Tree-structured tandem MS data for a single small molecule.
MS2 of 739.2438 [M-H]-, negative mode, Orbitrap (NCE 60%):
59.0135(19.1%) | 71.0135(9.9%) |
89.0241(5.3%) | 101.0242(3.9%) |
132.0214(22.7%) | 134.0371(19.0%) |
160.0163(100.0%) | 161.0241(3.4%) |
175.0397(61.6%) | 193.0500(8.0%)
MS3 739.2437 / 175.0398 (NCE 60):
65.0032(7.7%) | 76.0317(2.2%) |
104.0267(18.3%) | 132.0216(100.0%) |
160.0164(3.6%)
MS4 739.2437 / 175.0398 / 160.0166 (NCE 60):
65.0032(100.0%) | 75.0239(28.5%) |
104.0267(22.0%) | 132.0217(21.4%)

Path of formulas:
C34H43O18-, minus C24H36O15 gives C10H7O3-, minus CH3 gives C9H4O3-
FORMULA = C34H44O18
SMILES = COc1cc(C=CC(=O)OC(C)(C)C(OC2OC(CO)C(O)C(O)C2O)C(=O)OCc2ccc(OC3OC(CO)C(O)C(O)C3O)cc2)ccc1O
